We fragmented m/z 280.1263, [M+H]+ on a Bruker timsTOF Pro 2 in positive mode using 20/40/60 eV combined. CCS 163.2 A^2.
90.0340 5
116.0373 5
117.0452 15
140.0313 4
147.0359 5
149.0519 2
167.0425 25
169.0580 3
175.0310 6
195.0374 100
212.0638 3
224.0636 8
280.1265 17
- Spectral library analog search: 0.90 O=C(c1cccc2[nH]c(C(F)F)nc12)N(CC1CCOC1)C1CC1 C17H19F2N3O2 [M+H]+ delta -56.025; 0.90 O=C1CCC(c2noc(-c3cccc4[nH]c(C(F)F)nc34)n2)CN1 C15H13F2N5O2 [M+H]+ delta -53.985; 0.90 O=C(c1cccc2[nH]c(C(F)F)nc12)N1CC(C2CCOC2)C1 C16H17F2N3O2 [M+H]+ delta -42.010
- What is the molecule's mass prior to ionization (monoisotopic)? 279.1183
- Formula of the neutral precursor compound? C14H15F2N3O
- Which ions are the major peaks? 224.0636 C10H8F2N3O+, 195.0374 C9H5F2N2O+, 175.0310 C9H4FN2O+, 167.0425 C8H5F2N2+, 117.0452 C7H5N2+
- Molecular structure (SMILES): CCC1CCN1C(=O)c1ccc2[nH]c(C(F)F)nc2c1
